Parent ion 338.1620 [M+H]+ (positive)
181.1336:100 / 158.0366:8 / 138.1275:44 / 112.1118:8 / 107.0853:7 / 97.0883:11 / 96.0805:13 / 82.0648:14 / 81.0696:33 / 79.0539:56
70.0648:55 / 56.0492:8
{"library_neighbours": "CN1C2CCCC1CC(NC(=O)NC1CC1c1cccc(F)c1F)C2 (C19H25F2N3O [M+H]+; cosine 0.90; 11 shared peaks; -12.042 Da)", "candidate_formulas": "C15H28FNO2S2 (+0.5 ppm), C10H21ClFN9O (+1.7 ppm), C16H24N3O3P (-2.4 ppm), C17H24ClN3O2 (-2.9 ppm), C10H23N7O4S (+4.4 ppm); 20 CHNOPSFCl formulas within 5 ppm", "formula": "C17H24ClN3O2", "precursor_ion": "C17H25ClN3O2+", "smiles": "COc1ccc(Cl)cc1NC(=O)NC1CC2CCCC(C1)N2C", "instrument": "Orbitrap ID-X", "collision_energy": "NCE 60"}
